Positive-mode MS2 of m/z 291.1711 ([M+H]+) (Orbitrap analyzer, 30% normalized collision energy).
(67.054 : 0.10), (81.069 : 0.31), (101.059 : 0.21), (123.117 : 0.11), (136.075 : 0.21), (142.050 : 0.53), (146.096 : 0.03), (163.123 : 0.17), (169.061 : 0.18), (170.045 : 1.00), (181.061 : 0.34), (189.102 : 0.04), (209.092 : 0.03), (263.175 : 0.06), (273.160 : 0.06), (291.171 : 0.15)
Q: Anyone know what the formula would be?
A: C16H22N2O3
Q: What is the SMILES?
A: COc1c[nH]c(C(=O)NC2CC2C2CCCCC2)cc1=O
